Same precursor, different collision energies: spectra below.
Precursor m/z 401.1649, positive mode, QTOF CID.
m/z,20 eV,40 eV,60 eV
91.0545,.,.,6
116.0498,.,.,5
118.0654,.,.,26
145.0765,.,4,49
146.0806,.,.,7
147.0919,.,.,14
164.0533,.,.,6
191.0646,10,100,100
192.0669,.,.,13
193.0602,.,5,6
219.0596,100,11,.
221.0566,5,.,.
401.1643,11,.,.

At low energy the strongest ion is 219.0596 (C11H11N2OS+), but at high energy 191.0646 (C10H11N2S+) outgrows it.
Q: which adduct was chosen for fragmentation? [M+H]+. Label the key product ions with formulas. 219.0596 C11H11N2OS+; 191.0646 C10H11N2S+; 147.0919 C9H11N2+; 145.0765 C9H9N2+; 118.0654 C8H8N+. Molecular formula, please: C20H24N4O3S. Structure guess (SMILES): Cc1nc(SCC(=O)N2CC(=O)NC(=O)C23CCCCC3)c(C#N)c(C)c1C.
